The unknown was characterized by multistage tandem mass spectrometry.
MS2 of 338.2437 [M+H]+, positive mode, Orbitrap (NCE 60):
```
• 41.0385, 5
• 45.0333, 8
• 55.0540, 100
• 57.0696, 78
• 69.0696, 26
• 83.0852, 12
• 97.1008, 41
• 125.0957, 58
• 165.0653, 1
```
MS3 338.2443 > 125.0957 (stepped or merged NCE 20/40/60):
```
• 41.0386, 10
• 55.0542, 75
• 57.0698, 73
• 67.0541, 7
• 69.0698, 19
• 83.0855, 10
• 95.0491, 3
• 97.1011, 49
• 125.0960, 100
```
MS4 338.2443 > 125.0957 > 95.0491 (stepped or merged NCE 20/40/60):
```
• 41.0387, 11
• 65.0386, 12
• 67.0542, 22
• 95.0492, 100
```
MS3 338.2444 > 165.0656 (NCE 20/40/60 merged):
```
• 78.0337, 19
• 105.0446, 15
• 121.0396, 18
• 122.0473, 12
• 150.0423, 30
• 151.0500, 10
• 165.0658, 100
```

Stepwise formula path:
C18H32N3O3+ -(C10H19N3O2)-> C8H13O+ -(C2H6)-> C6H7O+
C18H32N3O3+ -(C10H23NO)-> C8H9N2O2+
FORMULA	C18H31N3O3
SMILES	C1(C)(C)C(C(=O)N(C)Cc2nc(C(C)OCC(C)C)no2)C1(C)C
